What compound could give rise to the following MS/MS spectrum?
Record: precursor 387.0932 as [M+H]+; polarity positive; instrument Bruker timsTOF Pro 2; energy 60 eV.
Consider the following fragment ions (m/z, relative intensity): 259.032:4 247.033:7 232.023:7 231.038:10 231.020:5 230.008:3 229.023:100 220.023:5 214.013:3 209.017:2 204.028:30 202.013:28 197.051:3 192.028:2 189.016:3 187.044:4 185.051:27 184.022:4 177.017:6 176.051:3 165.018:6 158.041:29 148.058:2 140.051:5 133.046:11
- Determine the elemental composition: C18H15FN4O3S
- Resolved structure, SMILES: C=CCNC(=O)NC(=O)COc1ncnc2scc(-c3ccc(F)cc3)c12
